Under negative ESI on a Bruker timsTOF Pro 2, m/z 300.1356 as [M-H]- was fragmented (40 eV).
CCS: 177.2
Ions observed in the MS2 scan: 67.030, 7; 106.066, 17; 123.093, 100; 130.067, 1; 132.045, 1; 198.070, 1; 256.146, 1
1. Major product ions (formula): 123.093 C7H11N2-, 106.066 C7H8N-, 67.030 C3H3N2-
2. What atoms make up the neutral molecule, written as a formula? C16H19N3O3
3. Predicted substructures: carboxylic acid, amide, benzene ring, pyrazole
4. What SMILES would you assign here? CC(C)Cn1cc(C(=O)Nc2ccccc2CC(=O)O)cn1
